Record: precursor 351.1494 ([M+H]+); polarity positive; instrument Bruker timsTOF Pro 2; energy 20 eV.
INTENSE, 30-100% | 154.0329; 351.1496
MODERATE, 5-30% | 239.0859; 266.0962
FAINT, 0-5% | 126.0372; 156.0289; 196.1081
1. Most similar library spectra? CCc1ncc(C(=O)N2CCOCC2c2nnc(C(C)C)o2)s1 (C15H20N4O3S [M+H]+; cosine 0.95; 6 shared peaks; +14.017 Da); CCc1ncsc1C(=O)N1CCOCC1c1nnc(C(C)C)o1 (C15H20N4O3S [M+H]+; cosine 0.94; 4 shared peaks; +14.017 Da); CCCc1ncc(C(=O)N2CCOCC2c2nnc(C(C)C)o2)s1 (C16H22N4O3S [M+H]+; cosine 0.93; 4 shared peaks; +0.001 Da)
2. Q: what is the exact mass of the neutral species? 350.1413
3. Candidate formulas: C13H20F6N2O2 (-2.2 ppm), C16H22N4O3S (+2.5 ppm), C9H16F6N8 (+5.5 ppm), C14H27ClF3O2P (+9.1 ppm); 71 CHNOPSFCl formulas within 10 ppm
4. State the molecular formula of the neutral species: C16H22N4O3S
5. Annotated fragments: 239.0859 C11H15N2O2S+, 154.0329 C7H8NOS+
6. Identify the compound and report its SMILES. c1(C(C)C)nnc(C2COCCN2C(=O)c2cnc(C(C)C)s2)o1
